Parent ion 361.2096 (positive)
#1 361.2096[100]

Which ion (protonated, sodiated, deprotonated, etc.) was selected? [M+Na]+
Determine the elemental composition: C18H30N2O4
Instrument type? Orbitrap ID-X
Energy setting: merged NCE 20/60
